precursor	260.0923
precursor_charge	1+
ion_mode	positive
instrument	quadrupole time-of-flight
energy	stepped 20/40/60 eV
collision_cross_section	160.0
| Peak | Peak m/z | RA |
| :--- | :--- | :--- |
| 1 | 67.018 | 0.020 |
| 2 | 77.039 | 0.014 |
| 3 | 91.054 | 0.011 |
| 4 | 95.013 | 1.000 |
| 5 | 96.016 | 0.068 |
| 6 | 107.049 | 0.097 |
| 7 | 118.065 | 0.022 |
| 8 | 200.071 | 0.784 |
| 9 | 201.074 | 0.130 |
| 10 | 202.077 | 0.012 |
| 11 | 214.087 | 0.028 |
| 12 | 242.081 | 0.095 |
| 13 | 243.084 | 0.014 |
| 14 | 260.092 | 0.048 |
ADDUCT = [M+H]+
NEUTRAL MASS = 259.0845
FORMULA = C14H13NO4
FRAGMENTS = 242.081 C14H12NO3+; 200.071 C12H10NO2+; 95.013 C5H3O2+
NEUTRAL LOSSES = H2O (water) to 242.081; C2H4O2 (acetic acid) to 200.071
SMILES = O=C(O)CCc1ccc(NC(=O)c2ccoc2)cc1
